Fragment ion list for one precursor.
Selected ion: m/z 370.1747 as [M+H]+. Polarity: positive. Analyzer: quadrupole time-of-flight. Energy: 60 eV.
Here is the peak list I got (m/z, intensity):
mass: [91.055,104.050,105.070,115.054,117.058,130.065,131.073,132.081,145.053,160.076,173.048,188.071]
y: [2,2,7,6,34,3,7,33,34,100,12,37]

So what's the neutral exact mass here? 369.1664
Precursor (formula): C18H23F3N3O2+
Which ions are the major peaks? 188.071 C11H10NO2+, 145.053 C9H7NO+, 117.058 C8H7N+
Can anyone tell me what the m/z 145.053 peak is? C9H7NO+
Loss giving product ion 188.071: C7H13F3N2
What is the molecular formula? C18H22F3N3O2
Unsaturation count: 8
Contained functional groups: amide; lactam; tertiary amine; benzene ring; pyrrolidine; trifluoromethyl
Suggested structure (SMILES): CC1(C)C(=O)Nc2cc(C(=O)NCC3CCN(CC(F)(F)F)C3)ccc21
